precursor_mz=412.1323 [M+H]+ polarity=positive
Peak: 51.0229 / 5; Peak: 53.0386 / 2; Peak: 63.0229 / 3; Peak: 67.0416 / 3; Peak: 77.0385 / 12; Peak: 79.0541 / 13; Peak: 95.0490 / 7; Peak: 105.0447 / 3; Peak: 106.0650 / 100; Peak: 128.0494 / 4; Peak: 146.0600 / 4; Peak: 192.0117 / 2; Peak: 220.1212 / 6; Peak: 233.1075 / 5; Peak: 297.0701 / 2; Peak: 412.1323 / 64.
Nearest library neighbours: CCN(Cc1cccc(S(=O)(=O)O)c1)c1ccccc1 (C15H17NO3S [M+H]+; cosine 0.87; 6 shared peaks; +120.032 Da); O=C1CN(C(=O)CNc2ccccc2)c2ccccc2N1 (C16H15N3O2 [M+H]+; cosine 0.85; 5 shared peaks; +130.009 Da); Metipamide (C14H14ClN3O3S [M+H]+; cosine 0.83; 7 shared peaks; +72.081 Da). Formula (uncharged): C21H21N3O4S. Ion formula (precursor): C21H22N3O4S+. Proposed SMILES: O=C(Cc1ccc(NS(=O)(=O)c2cccc3cccnc23)cc1)N1CCOCC1. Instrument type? Orbitrap ID-X, MSn scans merged into one pseudo-MS2. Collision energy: merged NCE 20/40/45/60.
